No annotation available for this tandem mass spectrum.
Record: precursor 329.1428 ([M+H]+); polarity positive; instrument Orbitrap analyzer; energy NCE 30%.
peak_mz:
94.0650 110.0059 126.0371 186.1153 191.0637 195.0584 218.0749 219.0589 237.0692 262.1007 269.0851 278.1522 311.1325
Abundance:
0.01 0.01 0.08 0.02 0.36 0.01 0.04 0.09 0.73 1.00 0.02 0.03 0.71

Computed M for [M+H]+: 329.1428 - 1.0073 = 328.1355
Q: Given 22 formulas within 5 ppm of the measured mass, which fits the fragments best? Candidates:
C16H22ClFN2O2 +0.4 ppm, 68%
C17H20N4OS -0.8 ppm, 76%
C11H19F3N4O4 -1.0 ppm, 72%
C13H23ClF2N2O3 -3.1 ppm, 61%
C14H21FN4O2S -4.3 ppm, 76%
Tie-break: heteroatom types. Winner C17H20N4OS (-0.8 ppm, RDBE 10); runner-up C14H21FN4O2S needs more element kinds.
Observed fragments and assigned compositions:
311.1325 C17H19N4S+, loss of water (H2O)
262.1007 C13H16N3OS+, loss of C4H5N
219.0589 C11H11N2OS+, loss of C6H10N2
191.0637 C10H11N2S+, loss of C7H10N2O
126.0371 C6H8NS+, loss of C11H13N3O
Match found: C17H20N4OS / CC(C)c1sc(-n2cccc2)nc1C(=O)NCCn1cccc1
